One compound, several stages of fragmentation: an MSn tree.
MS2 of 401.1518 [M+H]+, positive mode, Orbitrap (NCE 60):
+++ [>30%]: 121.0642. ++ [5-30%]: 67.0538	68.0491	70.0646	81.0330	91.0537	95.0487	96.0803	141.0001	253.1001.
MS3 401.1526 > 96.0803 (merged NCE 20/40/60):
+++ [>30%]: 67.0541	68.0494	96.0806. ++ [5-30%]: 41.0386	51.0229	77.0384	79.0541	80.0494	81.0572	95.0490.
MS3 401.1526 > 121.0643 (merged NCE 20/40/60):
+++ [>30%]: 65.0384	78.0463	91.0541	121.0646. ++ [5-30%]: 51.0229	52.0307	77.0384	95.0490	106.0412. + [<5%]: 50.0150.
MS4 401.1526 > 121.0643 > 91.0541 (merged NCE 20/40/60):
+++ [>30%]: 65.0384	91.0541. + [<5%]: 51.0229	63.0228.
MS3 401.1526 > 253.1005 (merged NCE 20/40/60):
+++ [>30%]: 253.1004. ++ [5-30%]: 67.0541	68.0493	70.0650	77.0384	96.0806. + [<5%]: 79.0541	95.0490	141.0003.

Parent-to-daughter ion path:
C21H25N2O4S+ -(C15H15NO4S)-> C6H10N+
C21H25N2O4S+ -(C13H16N2O3S)-> C8H9O+ -(CH2O)-> C7H7+
C21H25N2O4S+ -(C9H8O2)-> C12H17N2O2S+
Based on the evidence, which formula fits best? C21H24N2O4S. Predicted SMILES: c1c(CC(=O)N2CC3CC2CC3NS(=O)(=O)c2ccccc2)cccc1OC.
